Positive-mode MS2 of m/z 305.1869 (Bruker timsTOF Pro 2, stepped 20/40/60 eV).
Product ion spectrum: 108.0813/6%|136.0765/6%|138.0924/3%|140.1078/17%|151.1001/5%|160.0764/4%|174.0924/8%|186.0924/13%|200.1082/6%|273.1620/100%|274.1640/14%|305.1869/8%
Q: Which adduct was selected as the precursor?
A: [M+H]+
Q: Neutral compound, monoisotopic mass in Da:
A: 304.1787
Q: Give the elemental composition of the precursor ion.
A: C17H25N2O3+
Q: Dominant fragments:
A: 273.1620 C16H21N2O2+, 200.1082 C13H14NO+, 186.0924 C12H12NO+, 174.0924 C11H12NO+, 160.0764 C10H10NO+, 140.1078 C8H14NO+, 136.0765 C8H10NO+, 108.0813 C7H10N+
Q: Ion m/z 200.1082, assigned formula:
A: C13H14NO+
Q: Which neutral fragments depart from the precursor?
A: CH4O (methanol) to 273.1620
Q: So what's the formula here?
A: C17H24N2O3
Q: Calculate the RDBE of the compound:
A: 7
Q: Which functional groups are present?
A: methoxy, tertiary amine, benzene ring, piperidine
Q: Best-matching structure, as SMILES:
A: COC(CN1CCC(c2nc3cccc(C)c3o2)CC1)OC
